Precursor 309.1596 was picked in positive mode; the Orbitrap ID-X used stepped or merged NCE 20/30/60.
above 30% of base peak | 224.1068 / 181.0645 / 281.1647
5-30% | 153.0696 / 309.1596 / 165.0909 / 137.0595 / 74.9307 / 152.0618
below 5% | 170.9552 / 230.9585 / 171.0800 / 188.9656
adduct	[M+H]+
neutral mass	308.1525
precursor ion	C19H21N2O2+
neutral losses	CO (carbon monoxide) to 281.1647
formula	C19H20N2O2
smiles	CCC1C(=O)NCCN1C(=O)c1ccc(-c2ccccc2)cc1
